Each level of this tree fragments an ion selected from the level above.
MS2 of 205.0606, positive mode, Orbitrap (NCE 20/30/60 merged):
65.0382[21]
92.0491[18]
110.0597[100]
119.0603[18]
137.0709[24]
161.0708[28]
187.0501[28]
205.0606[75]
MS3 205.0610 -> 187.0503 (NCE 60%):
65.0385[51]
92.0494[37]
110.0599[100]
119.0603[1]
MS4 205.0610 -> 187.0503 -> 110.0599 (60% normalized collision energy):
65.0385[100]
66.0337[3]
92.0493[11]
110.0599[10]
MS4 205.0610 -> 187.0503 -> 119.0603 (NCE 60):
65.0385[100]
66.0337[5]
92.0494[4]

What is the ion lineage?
C10H9N2O3+ -(H2O)-> C10H7N2O2+ -(C3O2)-> C7H7N2+
ADDUCT: [M+H]+
FORMULA: C10H8N2O3
SMILES: Cc1ccc2ncc(C(=O)O)c(=O)n2c1
